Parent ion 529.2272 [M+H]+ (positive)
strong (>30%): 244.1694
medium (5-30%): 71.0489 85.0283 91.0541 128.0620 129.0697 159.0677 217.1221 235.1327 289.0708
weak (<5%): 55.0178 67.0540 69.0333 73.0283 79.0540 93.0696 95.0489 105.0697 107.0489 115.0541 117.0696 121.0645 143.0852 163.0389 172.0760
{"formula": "C25H36O12", "fragments": "235.1327 C14H19O3+, 217.1221 C14H17O2+, 129.0697 C10H9+, 128.0620 C10H8+, 91.0541 C7H7+, 85.0283 C4H5O2+, 79.0540 C6H7+, 71.0489 C4H7O+", "name": "Coreoside b", "smiles": "OCC=CC#CC#CC=CCCC(CCO)OC1OC(CO)C(O)C(O)C1OC1OCC(O)C(O)C1O", "instrument": "Orbitrap ID-X", "collision_energy": "merged NCE 15/20/60"}
